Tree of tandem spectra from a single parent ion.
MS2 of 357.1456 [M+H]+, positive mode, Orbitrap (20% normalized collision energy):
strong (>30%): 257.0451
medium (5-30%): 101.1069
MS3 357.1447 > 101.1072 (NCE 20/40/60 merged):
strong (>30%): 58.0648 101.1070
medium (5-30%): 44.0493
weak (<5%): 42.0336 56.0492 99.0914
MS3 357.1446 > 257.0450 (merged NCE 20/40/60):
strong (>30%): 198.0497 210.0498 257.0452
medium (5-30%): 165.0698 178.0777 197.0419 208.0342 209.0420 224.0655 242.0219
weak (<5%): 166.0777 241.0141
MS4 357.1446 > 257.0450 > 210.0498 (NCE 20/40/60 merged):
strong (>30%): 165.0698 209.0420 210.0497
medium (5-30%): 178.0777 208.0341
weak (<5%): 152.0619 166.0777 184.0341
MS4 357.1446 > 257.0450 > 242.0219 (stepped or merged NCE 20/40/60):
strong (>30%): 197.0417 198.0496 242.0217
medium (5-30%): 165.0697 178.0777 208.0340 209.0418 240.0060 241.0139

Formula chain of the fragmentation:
C20H25N2S2+ -(C15H12S2)-> C5H13N2+
C20H25N2S2+ -(C5H12N2)-> C15H13S2+ -(CH3S)-> C14H10S+
C20H25N2S2+ -(C5H12N2)-> C15H13S2+ -(CH3)-> C14H10S2+
FORMULA: C20H24N2S2
SMILES: CSc1ccc2c(c1)C(N1CCN(C)CC1)Cc1ccccc1S2
NAME: methiothepin
